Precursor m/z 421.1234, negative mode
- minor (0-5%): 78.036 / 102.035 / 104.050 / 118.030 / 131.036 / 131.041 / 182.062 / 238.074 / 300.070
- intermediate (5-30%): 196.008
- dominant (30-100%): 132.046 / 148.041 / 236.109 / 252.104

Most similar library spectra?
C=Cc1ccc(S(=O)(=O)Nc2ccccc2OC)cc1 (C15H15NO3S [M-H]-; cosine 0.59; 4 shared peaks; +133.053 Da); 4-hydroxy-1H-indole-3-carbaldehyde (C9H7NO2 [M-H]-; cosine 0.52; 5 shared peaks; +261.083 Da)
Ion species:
[M-H]-
Formulas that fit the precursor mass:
C23H22N2O4S (+1.5 ppm), C10H19ClF4N10O2 (-2.4 ppm), C13H21ClF2N10S (-5.0 ppm), C23H23ClN4S (-6.0 ppm); 222 CHNOPSFCl formulas within 10 ppm
Which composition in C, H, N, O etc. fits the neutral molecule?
C23H22N2O4S
Deduced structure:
COc1ccc(NS(=O)(=O)c2ccc(C(=O)N3CC(c4ccccc4)C3)cc2)cc1
Which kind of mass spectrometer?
Bruker timsTOF Pro 2
Which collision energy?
60 eV
CCS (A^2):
209.2
